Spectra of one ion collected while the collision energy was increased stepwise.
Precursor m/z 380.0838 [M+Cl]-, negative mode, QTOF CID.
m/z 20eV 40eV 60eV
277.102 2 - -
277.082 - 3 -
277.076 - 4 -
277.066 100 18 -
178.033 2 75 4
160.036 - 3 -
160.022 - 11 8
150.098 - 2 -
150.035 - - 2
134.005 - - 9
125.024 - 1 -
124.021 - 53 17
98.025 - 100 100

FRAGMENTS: 160.022 C9H6NS-; 98.025 C4H4NO2-
FORMULA: C17H19N3O3S
SMILES: CC(CNC(=O)CCN1C(=O)CCC1=O)c1nc2ccccc2s1
